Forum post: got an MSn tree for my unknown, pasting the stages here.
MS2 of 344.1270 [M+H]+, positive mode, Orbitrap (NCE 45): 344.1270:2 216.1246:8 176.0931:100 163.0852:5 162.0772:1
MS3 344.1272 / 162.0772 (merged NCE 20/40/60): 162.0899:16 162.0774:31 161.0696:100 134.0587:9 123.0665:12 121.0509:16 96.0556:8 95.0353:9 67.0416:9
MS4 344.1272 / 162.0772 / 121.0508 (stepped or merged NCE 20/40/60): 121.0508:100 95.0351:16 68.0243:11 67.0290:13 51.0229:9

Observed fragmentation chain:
C17H19ClN5O+, minus C10H11ClO gives C7H8N5+, minus C2H3N gives C5H5N4+
Formula: C17H18ClN5O
Name: 3-(4-chlorophenoxy)-1-{5-ethyl-[1,2,4]triazolo[1,5-a]pyrimidin-7-yl}pyrrolidine
Smiles: CCc1cc(N2CCC(Oc3ccc(Cl)cc3)C2)n2ncnc2n1
